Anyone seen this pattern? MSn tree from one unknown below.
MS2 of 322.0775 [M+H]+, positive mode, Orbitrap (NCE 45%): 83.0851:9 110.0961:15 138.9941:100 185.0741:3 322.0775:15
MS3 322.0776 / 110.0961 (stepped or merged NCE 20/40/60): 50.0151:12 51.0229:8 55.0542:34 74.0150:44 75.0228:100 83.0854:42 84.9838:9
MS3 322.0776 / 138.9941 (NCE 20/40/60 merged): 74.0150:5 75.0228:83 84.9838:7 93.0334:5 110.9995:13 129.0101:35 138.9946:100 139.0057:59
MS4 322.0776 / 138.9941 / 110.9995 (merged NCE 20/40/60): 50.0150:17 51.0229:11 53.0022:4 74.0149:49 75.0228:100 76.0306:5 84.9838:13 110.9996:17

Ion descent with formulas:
C15H17ClN3OS+, minus C8H13N3S gives C7H4ClO+, minus CO gives C6H4Cl+
Which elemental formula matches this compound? C15H16ClN3OS. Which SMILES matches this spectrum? O=C(Nc1nnc(C2CCCCC2)s1)c1ccc(Cl)cc1.
